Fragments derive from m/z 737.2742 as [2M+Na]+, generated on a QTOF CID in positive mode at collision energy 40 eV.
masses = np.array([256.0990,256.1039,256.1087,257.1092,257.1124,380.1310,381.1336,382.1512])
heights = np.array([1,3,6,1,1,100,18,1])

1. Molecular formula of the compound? C15H18F3N5O2
2. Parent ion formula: C30H36F6N10NaO4+
